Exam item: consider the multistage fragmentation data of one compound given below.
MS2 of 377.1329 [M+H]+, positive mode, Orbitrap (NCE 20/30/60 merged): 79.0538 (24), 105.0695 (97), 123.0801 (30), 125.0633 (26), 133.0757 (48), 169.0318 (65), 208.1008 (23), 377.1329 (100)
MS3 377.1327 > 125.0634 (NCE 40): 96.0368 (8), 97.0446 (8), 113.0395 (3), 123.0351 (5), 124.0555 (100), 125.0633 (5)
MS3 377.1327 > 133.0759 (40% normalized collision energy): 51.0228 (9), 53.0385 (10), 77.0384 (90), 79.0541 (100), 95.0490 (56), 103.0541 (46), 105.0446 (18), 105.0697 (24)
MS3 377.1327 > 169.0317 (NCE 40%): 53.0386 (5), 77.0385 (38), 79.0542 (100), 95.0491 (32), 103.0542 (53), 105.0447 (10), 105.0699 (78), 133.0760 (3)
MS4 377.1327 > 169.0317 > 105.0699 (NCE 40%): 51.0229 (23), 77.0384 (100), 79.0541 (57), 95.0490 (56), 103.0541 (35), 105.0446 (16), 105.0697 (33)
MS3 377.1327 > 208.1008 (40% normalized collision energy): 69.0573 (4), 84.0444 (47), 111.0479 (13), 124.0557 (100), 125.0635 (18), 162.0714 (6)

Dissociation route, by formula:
C19H22FN2O3S+ -(C11H13FN2O)-> C8H9O2S+ -(O2S)-> C8H9+
Formula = C19H21FN2O3S
Smiles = Cc1ccc(S(=O)(=O)NCC2CC(=O)N(c3ccc(F)cc3)C2)cc1C
